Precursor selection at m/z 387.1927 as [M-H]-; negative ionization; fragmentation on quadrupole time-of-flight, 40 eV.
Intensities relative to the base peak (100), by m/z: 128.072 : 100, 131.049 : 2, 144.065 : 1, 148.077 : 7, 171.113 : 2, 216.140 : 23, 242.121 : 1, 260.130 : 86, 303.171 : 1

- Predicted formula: C21H28N2O5
- Anyone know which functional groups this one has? carboxylic acid; amide; benzene ring; piperidine; morpholine
- Please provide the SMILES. O=C(O)CC1CN(C(=O)C2CCN(C(=O)CCc3ccccc3)CC2)CCO1
